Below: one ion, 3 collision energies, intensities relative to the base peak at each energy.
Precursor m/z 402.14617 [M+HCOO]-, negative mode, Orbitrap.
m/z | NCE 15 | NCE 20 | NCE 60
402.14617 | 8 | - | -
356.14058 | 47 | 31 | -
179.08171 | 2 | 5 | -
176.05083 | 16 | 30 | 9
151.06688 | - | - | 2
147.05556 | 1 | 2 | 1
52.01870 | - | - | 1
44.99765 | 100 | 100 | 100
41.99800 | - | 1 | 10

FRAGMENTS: 356.14058 C19H19FN3O3-; 41.99800 CNO-
FORMULA: C19H20FN3O3
SMILES: COc1ccccc1CNC(=O)NC1CC(=O)N(c2cccc(F)c2)C1
